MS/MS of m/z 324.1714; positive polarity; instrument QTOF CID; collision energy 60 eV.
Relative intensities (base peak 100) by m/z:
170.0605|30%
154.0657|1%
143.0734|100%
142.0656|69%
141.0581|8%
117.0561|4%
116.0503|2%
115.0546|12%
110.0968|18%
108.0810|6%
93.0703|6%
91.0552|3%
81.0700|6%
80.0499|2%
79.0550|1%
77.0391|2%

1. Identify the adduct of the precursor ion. [M+H]+
2. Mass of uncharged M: 323.1634
3. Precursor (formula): C19H22N3O2+
4. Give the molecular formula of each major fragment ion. 170.0605 C11H8NO+, 143.0734 C10H9N+, 142.0656 C10H8N+
5. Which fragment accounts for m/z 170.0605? C11H8NO+
6. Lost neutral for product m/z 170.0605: C8H14N2O
7. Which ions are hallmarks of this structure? 91.0552 = benzyl/tropylium; 77.0391 = phenyl
8. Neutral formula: C19H21N3O2
9. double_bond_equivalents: 11
10. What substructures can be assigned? amide, benzene ring, pyridine, pyrrolidine
11. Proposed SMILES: NC(=O)C12CCCC1CN(C(=O)Cc1cccc3ncccc13)C2
